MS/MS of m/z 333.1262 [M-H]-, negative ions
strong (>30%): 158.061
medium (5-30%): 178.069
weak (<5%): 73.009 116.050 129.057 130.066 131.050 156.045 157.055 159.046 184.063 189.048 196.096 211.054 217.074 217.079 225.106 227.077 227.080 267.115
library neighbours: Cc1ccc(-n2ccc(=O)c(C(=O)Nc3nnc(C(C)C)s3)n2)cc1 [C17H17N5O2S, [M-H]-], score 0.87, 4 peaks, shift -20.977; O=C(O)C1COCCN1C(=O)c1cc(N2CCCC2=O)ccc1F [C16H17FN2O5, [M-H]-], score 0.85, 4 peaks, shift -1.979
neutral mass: 334.1329
candidate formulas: C8H21F2N6O4P (+1.4 ppm), C17H19FN2O4 (+1.8 ppm), C10H22N8OS2 (-7.0 ppm); 64 CHNOPSFCl formulas within 10 ppm
formula: C17H19FN2O4
smiles: O=C(O)C1CCCCN1C(=O)c1cc(N2CCCC2=O)ccc1F
instrument: Bruker timsTOF Pro 2
collision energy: 60 eV
ccs: 178.9
